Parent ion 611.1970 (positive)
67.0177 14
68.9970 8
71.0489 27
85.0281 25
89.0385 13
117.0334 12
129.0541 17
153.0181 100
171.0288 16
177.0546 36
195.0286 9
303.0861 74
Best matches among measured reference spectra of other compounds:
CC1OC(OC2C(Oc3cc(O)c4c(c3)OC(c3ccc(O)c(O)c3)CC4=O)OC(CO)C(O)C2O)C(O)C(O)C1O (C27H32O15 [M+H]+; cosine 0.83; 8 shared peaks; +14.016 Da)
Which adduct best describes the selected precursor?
[M+H]+
Q: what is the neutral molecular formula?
C28H34O15
Q: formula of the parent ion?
C28H35O15+
What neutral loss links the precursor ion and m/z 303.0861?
C12H20O9
Identify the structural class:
Flavonoid glycosides
Natural-product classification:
Shikimates and Phenylpropanoids > Flavonoids
What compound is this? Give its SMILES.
c1(O)cc(C2CC(=O)c3c(O)cc(OC4OC(COC5OC(C)C(O)C(O)C5O)C(O)C(O)C4O)cc3O2)ccc1OC
Name:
hesperidin
Which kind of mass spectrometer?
Orbitrap ID-X, MSn scans merged into one pseudo-MS2
Which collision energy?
stepped or merged NCE 15/20/40/60
